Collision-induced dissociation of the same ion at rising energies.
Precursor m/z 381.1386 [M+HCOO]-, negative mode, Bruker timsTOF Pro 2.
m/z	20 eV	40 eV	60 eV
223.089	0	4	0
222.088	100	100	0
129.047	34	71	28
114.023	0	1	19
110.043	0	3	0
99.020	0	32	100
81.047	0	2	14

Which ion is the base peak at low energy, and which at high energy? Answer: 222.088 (C10H12N3O3-) and 99.020 (C3H3N2O2-), respectively.
- Based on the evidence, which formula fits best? C13H19F3N4O3
- Structure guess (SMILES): Cc1noc(C)c1C(C)NC(=O)NCC(=O)N(C)CC(F)(F)F
